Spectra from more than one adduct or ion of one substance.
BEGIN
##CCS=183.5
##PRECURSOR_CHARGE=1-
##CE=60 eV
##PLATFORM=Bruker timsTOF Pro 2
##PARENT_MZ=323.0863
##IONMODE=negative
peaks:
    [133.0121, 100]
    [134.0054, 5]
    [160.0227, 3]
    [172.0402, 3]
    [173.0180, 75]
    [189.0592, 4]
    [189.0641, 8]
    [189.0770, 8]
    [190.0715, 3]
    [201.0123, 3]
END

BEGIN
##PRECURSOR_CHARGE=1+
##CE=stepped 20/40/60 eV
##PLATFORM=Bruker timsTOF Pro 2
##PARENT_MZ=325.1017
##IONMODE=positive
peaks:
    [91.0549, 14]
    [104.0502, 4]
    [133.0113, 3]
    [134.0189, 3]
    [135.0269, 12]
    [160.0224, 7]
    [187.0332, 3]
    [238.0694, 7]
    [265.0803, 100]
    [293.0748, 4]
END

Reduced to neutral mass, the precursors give 324.0936 from 323.0863 as [M-H]-, 324.0944 from 325.1017 as [M+H]+.
{"formula": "C18H16N2O2S", "fragments": "from the [M+H]+ precursor, 293.0748 C17H13N2OS+, 265.0803 C16H13N2S+, 160.0224 C9H6NS+, 104.0502 C7H6N+, 91.0549 C7H7+", "smiles": "COC(C(=O)Nc1nc(-c2ccccc2)cs1)c1ccccc1"}
